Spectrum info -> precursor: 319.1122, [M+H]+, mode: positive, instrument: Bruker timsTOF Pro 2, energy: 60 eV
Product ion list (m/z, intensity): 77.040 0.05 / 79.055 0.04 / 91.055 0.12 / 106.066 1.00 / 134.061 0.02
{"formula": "C16H18N2O3S", "smiles": "CC(N)C(=O)Nc1ccccc1CS(=O)(=O)c1ccccc1", "name": "(2S)-2-amino-N-{2-[(benzenesulfonyl)methyl]phenyl}propanamide"}
